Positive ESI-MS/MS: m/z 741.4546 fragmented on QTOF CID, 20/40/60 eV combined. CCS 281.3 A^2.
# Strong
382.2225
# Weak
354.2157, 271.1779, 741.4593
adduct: [2M+Na]+
formula: C19H29N5O2
precursor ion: C38H58N10NaO4+
smiles: C1CC1(C(=O)NCC1CC2(CCC2)CN1C(=O)c1cn(C)nn1)C(C)C
